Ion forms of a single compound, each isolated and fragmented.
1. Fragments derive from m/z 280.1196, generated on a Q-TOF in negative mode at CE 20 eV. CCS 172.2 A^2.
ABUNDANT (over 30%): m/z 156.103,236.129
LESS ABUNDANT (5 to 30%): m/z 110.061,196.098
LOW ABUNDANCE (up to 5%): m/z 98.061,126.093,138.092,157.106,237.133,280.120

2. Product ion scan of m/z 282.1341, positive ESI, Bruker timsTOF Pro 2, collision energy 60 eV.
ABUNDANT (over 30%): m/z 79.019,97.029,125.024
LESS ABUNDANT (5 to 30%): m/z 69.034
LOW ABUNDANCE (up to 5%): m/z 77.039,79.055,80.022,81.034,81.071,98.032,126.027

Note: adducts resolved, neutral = 281.1269 from 280.1196 as [M-H]-, 281.1268 from 282.1341 as [M+H]+.
formula: C14H19NO5
fragments: from the [M-H]- precursor, 236.129 C13H18NO3-; 196.098 C10H14NO3-; 156.103 C8H14NO2-; 126.093 C7H12NO-; 110.061 C6H8NO-
smiles: O1CCC(C(=O)N(C)Cc2ccc(C(=O)O)o2)C1CC
